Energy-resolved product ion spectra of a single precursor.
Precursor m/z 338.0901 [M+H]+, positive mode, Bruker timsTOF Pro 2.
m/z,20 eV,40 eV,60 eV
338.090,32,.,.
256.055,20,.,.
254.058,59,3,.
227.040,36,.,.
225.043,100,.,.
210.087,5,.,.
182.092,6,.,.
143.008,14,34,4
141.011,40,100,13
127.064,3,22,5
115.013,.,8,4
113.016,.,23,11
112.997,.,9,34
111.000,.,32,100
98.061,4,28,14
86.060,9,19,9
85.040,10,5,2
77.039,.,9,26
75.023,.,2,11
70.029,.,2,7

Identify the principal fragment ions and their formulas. 254.058 C12H13ClNO3+; 141.011 C7H6ClO+; 127.064 C6H9NO2+; 113.016 C6H6Cl+; 111.000 C6H4Cl+; 98.061 C5H8NO+; 86.060 C4H8NO+; 77.039 C6H5+. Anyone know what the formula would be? C15H16ClN3O4. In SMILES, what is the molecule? Cc1nnc(C2COCCN2C(=O)COc2cccc(Cl)c2)o1. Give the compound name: 2-(3-chlorophenoxy)-1-[3-(5-methyl-1,3,4-oxadiazol-2-yl)morpholin-4-yl]ethan-1-one.
